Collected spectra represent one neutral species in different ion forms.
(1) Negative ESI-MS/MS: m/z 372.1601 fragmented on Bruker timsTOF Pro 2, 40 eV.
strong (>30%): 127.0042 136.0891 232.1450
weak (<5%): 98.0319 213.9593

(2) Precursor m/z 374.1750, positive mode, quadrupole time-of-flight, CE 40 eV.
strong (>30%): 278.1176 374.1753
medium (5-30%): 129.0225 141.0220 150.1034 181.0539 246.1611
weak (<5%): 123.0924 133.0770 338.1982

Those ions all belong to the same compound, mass 373.1674 from 372.1601 as [M-H]-, 373.1677 from 374.1750 as [M+H]+.
Question: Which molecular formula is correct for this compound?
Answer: C19H24ClN5O
Question: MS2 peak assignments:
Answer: from the [M-H]- precursor, 232.1450 C13H18N3O-
Question: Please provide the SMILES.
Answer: O=C(Nc1c[nH]nc1C1CCCN(c2ccncc2Cl)C1)C1CCCC1
